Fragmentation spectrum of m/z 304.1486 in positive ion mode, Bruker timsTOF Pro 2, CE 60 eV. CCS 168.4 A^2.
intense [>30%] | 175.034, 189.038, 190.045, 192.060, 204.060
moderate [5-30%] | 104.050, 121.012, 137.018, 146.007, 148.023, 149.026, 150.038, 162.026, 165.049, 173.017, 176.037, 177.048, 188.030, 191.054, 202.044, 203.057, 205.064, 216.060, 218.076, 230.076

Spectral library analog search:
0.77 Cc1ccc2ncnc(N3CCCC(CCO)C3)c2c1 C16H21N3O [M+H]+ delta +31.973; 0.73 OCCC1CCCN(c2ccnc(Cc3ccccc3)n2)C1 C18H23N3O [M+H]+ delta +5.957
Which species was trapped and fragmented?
[M+H]+
Formulas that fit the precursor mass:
C10H20F3N3O4 (+2.4 ppm), C16H21N3OS (+2.6 ppm), C13H19F6N (-2.8 ppm), C9H18FN9S (+7.7 ppm), C7H20F2N7O2P (+9.6 ppm); 29 CHNOPSFCl formulas within 10 ppm
Provide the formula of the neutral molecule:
C16H21N3OS
In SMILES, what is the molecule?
OCCC1CCCCN1c1ncnc2sc3c(c12)CCC3
